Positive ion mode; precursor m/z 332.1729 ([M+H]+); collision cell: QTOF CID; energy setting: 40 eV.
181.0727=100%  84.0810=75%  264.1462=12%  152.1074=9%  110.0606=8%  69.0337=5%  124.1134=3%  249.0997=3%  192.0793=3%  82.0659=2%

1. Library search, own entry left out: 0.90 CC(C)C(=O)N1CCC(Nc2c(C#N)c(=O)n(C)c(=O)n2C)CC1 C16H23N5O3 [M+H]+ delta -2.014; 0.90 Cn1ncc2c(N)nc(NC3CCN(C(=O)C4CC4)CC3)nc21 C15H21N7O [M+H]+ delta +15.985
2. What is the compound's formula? C16H21N5O3
3. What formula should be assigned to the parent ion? C16H22N5O3+
4. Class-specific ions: 84.0810 = tetrahydropyridinium (piperidine type)
5. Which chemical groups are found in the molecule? amide; nitrile; piperidine; pyrimidine
6. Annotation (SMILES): Cn1c(NC2CCN(C(=O)C3CC3)CC2)c(C#N)c(=O)n(C)c1=O
